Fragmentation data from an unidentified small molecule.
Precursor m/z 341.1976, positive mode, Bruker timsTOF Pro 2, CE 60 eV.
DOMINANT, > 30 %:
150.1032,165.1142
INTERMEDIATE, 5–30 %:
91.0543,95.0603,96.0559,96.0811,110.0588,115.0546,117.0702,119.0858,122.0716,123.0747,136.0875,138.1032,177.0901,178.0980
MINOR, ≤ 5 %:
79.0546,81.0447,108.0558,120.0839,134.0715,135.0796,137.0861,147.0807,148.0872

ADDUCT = [M+H]+
FORMULA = C19H24N4O2
SMILES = O=C(COc1ccc2c(c1)CCC2)NCc1nnc2n1CCCCC2
NAME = 2-(2,3-dihydro-1H-inden-5-yloxy)-N-({5H,6H,7H,8H,9H-[1,2,4]triazolo[4,3-a]azepin-3-yl}methyl)acetamide
